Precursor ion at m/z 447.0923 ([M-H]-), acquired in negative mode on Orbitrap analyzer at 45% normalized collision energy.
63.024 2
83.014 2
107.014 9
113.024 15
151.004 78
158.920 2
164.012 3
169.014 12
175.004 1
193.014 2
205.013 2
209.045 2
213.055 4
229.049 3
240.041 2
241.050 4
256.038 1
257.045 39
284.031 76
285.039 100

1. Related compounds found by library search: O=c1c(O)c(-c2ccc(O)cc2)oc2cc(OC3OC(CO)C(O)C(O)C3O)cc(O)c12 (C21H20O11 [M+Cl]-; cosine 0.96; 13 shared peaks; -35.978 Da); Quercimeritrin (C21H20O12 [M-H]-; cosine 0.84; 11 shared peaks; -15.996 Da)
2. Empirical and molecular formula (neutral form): C21H20O11
3. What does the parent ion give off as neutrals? C6H10O5 (an anhydrohexose) to 285.039
4. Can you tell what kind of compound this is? Flavonoid glycosides
5. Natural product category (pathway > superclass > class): Shikimates and Phenylpropanoids > Flavonoids
6. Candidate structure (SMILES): O=c1c(OC2OC(CO)C(O)C(O)C2O)c(-c2ccc(O)cc2)oc2cc(O)cc(O)c12
7. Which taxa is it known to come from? Camellia sinensis, Phaseolus vulgaris, Ginkgo biloba, Humulus lupulus, among others
